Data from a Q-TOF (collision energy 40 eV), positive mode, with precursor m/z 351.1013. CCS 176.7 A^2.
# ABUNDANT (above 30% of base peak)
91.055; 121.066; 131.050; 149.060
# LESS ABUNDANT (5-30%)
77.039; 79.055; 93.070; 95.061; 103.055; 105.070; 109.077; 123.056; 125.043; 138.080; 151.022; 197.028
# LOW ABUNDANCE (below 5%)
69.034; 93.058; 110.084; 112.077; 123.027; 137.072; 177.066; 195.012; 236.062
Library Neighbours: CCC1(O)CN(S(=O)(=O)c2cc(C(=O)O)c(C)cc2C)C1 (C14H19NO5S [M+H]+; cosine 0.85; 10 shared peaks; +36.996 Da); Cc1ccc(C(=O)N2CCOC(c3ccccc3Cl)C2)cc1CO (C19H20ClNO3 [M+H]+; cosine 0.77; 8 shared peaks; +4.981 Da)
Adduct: [M+H]+
Neutral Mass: 350.0936
Formula: C16H18N2O5S
Precursor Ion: C16H19N2O5S+
Rdbe: 9
Name: 5-[(5-cyclopropyl-3-methyl-1,2-oxazol-4-yl)sulfamoyl]-2,4-dimethylbenzoic acid
Smiles: Cc1cc(C)c(S(=O)(=O)Nc2c(C)noc2C2CC2)cc1C(=O)O
